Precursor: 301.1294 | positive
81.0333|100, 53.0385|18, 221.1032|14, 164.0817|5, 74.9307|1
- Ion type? [M+H]+
- what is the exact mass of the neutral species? 300.1222
- Which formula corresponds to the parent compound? C15H16N4O3
- Elemental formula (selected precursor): C15H17N4O3+
- Degrees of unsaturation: 10
- 2D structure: Cc1cnc2c(c1NCc1ccco1)c(=O)n(C)c(=O)n2C
- Instrument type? Orbitrap ID-X
- Collision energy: 60% (normalized)
